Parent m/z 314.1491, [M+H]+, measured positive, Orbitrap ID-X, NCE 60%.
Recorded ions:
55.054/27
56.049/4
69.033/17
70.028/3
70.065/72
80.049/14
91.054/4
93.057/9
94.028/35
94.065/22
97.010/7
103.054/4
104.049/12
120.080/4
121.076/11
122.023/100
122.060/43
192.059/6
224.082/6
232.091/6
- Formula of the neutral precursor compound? C17H19N3O3
- Any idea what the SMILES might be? O=C(NCC(O)c1ccccn1)c1ccnc(OCC2CC2)c1
